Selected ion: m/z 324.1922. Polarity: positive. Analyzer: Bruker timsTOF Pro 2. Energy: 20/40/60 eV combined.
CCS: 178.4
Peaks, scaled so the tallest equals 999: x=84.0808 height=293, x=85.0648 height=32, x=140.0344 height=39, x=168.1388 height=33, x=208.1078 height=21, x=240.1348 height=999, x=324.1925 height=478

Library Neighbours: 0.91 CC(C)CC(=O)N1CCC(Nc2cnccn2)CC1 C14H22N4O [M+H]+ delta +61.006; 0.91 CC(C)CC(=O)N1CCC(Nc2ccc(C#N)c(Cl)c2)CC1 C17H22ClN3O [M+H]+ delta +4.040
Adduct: [M+H]+
Candidate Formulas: C16H25N3O4 (+1.3 ppm), C15H30ClNO4 (-4.4 ppm), C16H25F4NO (-7.1 ppm), C15H28F2NO2P (+7.3 ppm); 24 CHNOPSFCl formulas within 10 ppm
Formula: C16H25N3O4
Fragments: 240.1348 C11H18N3O3+; 168.1388 C10H18NO+; 140.0344 C6H6NO3+; 85.0648 C5H9O+; 84.0808 C5H10N+
Diagnostic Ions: 84.0808 = tetrahydropyridinium (piperidine type)
Rdbe: 6
Name: 3-(methoxymethyl)-N-[1-(3-methylbutanoyl)piperidin-4-yl]-1,2-oxazole-4-carboxamide
Smiles: COCc1nocc1C(=O)NC1CCN(C(=O)CC(C)C)CC1
